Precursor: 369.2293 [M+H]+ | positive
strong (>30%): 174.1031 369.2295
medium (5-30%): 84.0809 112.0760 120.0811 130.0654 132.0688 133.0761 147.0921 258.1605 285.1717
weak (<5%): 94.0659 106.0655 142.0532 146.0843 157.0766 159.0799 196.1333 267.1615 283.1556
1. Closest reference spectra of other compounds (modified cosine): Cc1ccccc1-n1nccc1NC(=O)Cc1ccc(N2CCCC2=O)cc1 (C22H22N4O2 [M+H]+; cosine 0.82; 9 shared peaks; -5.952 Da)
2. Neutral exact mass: 368.2212
3. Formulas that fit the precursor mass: C21H28N4O2 (+2.2 ppm), C18H32ClF3N2 (+3.8 ppm), C20H32O6 (+5.8 ppm), C18H32N4O2S (-7.0 ppm), C17H24N10 (+9.5 ppm); 41 CHNOPSFCl formulas within 10 ppm
4. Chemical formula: C21H28N4O2
5. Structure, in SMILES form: Cc1ccccc1-n1nccc1NC(=O)C1CCN(C(=O)C(C)(C)C)CC1
6. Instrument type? Bruker timsTOF Pro 2
7. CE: 20/40/60 eV combined
8. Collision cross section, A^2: 185.6
